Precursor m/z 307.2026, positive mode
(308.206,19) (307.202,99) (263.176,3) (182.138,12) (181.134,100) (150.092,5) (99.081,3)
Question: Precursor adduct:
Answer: [M+H]+
Question: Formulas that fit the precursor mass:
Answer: C14H27FN2O4 (-0.5 ppm), C17H26N2O3 (+3.2 ppm), C15H28F2N2S (+3.9 ppm), C12H27ClN6O (+6.0 ppm), C10H23FN8O2 (+8.2 ppm); 15 CHNOPSFCl formulas within 10 ppm
Question: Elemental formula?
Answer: C17H26N2O3
Question: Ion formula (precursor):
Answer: C17H27N2O3+
Question: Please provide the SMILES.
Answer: COc1c(C)cnc(CN(C)C(=O)C2CCCOC2C)c1C
Question: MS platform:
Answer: Bruker timsTOF Pro 2
Question: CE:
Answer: 20 eV
Question: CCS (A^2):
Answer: 174.1
